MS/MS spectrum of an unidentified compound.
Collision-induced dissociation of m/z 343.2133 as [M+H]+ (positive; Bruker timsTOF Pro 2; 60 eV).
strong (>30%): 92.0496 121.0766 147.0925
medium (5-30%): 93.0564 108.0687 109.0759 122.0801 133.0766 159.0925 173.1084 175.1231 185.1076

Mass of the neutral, [M+H]+ basis: 343.2133 - 1.0073 = 342.2060 Da
Filtering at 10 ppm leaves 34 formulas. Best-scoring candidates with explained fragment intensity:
C12H26N10S -0.7 ppm, 89%
C19H26N4O2 +1.3 ppm, 95%
C17H25F3N4 +8.5 ppm, 89%
C15H22N10 +9.2 ppm, 92%
C14H24F2N8 -9.3 ppm, 92%
Fragment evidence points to C19H26N4O2; deviation +1.3 ppm, 9 rings plus double bonds.
Main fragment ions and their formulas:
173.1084 C11H13N2+, loss of C8H14N2O2
147.0925 C9H11N2+, loss of C10H16N2O2
121.0766 C7H9N2+, loss of C12H18N2O2
109.0759 C6H9N2+, loss of C13H18N2O2
92.0496 C6H6N+, loss of C13H21N3O2
Each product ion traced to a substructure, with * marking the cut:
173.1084 *C1CCN(c2ccc(C)cn2)CC1
109.0759 *N(*)c1ccc(C)cn1
92.0496 *c1ccc(C)cn1
ID: C1C(=O)N(C2CC2)CCN1C(=O)C1CCN(c2ccc(C)cn2)CC1  FORMULA: C19H26N4O2
